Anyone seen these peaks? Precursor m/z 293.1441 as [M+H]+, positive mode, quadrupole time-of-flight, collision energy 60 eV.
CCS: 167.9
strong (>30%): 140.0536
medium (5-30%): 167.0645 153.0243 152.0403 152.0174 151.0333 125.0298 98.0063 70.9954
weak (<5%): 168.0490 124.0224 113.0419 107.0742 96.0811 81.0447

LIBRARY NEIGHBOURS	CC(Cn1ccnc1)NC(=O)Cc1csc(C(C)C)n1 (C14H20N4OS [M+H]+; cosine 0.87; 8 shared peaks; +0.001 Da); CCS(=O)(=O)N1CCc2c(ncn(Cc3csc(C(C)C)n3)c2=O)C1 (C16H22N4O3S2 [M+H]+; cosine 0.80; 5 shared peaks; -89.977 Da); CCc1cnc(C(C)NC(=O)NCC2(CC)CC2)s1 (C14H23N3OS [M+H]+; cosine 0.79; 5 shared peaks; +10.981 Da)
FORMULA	C14H20N4OS
FRAGMENTS	167.0645 C8H11N2S+; 152.0403 C7H8N2S+; 152.0174 C7H6NOS+; 151.0333 C7H7N2S+; 140.0536 C7H10NS+
SMILES	c1(CC(=O)NC(C)Cn2cccn2)csc(C(C)C)n1
NAME	2-[2-(propan-2-yl)-1,3-thiazol-4-yl]-N-[1-(1H-pyrazol-1-yl)propan-2-yl]acetamide
